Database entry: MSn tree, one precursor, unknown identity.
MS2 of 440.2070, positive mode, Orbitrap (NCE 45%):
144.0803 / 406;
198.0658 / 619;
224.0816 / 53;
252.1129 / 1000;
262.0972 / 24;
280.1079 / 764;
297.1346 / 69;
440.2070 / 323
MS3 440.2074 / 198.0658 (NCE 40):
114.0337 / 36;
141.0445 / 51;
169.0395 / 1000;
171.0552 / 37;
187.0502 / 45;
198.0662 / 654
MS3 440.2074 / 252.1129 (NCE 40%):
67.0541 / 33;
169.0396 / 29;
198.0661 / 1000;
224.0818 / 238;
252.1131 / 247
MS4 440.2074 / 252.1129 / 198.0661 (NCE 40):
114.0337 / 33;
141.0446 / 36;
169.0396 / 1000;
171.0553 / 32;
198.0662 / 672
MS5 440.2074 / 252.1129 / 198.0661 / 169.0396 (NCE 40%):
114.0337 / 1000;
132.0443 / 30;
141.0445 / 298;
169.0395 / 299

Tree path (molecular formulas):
C26H26N5O2+, minus C15H18N2O gives C11H8N3O+
C26H26N5O2+, minus C11H12N2O gives C15H14N3O+, minus C4H6 gives C11H8N3O+, minus CH3N gives C10H5N2O+
1. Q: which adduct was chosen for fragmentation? [M+H]+
2. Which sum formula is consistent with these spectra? C26H25N5O2
3. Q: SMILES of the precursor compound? O=C(NCCc1c[nH]c2ccccc12)C1CCN(c2ncnc3c2oc2ccccc23)CC1
